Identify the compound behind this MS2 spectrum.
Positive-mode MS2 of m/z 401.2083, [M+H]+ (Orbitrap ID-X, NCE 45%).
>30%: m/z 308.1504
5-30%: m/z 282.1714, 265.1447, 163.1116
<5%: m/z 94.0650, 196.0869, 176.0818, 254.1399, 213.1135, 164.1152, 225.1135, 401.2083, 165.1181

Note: [M+H]+ assumed; M = 401.2083 - 1.0073 = 400.2010 Da.
A 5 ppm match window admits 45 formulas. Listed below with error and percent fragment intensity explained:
C23H24N6O -0.3 ppm, 98%
C20H25FN6O2 -3.2 ppm, 98%
C21H29N4O2P -4.5 ppm, 97%
Rather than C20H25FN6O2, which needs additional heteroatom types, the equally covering C23H24N6O is selected (-0.3 ppm, RDBE 15).
Explained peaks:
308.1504 C17H18N5O+, loss of C6H7N
282.1714 C16H20N5+, loss of C7H5NO
265.1447 C16H17N4+, loss of C7H8N2O
Fragment-to-structure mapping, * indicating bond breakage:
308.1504 *C(=O)N1CCC(Nc2nc(-c3cccnc3)nc3c2CCC3)C1
282.1714 *N1CCC(Nc2nc(-c3cccnc3)nc3c2CCC3)C1
265.1447 *CCC(C*)Nc1nc(-c2cccnc2)nc2c1CCC2
ID: O=C(Nc1ccccc1)N1CCC(Nc2nc(-c3cccnc3)nc3c2CCC3)C1  FORMULA: C23H24N6O
